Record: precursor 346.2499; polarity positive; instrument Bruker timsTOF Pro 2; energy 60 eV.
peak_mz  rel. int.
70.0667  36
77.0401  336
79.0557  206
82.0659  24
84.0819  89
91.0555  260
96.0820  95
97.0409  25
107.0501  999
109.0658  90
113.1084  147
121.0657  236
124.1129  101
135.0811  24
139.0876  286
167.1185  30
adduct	[M+H]+
neutral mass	345.2416
precursor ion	C20H32N3O2+
fragments	139.0876 C7H11N2O+, 121.0657 C8H9O+, 107.0501 C7H7O+, 91.0555 C7H7+, 77.0401 C6H5+
formula	C20H31N3O2
rdbe	7
groups	tertiary amine; urea; benzene ring; pyrrolidine
smiles	CC(C)COc1ccccc1CNC(=O)N1CCC(N2CCCC2)C1
